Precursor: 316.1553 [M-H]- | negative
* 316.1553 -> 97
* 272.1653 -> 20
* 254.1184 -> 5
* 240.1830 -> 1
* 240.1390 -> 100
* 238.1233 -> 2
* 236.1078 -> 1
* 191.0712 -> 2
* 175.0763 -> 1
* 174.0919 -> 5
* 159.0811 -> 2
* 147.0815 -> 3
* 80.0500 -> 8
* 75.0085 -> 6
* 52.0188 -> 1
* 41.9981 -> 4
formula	C18H23NO4
fragments	272.1653 C17H22NO2-, 254.1184 C16H16NO2-, 240.1390 C16H18NO-, 174.0919 C11H12NO-, 80.0500 C5H6N-
rdbe	8
smiles	COCC1(C(=O)O)CCN(C(=O)c2ccc3c(c2)CCCC3)C1
instrument	Orbitrap ID-X
collision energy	NCE 20/30/60 merged
